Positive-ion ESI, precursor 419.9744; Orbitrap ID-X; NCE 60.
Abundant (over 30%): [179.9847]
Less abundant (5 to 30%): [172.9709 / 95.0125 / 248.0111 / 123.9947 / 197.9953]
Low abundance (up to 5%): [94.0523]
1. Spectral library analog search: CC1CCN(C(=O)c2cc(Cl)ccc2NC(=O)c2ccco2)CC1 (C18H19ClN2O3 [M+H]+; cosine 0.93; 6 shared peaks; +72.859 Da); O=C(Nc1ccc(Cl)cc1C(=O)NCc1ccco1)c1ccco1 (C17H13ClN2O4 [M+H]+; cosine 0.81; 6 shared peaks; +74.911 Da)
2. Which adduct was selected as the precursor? [M+H]+
3. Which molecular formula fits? C17H11BrClN3O3
4. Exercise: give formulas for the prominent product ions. 248.0111 C12H7ClNO3+; 179.9847 C8H3ClNO2+; 172.9709 C5H6BrN2+; 123.9947 C6H3ClN+; 95.0125 C5H3O2+
5. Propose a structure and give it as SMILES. O=C(Nc1ccc(Cl)cc1C(=O)Nc1ccc(Br)cn1)c1ccco1
